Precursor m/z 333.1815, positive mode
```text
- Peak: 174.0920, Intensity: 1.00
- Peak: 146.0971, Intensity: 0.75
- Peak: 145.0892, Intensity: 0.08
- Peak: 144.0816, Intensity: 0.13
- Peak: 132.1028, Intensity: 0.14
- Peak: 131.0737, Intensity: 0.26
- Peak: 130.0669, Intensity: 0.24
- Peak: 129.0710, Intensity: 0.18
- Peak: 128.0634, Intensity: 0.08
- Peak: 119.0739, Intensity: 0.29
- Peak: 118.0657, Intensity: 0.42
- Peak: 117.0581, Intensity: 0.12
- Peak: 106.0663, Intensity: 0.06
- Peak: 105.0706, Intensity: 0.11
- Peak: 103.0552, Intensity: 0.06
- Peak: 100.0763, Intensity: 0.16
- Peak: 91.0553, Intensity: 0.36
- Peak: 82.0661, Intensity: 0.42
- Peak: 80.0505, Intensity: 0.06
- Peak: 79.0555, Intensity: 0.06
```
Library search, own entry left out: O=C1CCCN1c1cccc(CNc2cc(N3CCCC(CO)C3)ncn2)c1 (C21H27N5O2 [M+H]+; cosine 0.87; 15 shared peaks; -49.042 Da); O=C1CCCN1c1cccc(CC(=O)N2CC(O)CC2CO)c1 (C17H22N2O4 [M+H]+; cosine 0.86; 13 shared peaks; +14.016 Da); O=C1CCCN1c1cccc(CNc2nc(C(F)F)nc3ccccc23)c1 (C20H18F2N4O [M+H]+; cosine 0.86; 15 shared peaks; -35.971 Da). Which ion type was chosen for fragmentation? [M+H]+. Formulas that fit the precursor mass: C18H24N2O4 (+1.9 ppm), C18H24F4O (-6.3 ppm), C15H25F5O2 (-9.8 ppm); 35 CHNOPSFCl formulas within 10 ppm. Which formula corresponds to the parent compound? C18H24N2O4. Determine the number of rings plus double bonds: 8. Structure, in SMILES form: COC1CC(CO)N(C(=O)Cc2cccc(N3CCCC3=O)c2)C1. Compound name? 1-(3-{2-[(2S,4R)-2-(hydroxymethyl)-4-methoxypyrrolidin-1-yl]-2-oxoethyl}phenyl)pyrrolidin-2-one. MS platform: Bruker timsTOF Pro 2. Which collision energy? 60 eV. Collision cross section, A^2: 175.3.
